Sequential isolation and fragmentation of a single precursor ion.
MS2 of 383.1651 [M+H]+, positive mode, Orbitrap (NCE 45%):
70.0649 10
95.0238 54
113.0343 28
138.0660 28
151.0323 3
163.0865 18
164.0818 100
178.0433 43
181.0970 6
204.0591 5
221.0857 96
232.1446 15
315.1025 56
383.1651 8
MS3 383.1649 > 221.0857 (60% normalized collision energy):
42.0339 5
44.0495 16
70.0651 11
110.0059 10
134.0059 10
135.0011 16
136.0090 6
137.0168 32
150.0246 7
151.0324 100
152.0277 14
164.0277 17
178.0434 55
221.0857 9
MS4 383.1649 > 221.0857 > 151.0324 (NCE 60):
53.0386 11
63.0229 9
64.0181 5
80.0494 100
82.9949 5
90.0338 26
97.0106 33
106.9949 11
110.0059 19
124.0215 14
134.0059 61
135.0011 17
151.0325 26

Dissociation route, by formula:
C19H23N6OS+ -(C9H10N2O)-> C10H13N4S+
Formula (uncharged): C19H22N6OS
Structure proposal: O=C(c1ccnn1C1CCCC1)N1CCN(c2ncnc3ccsc23)CC1
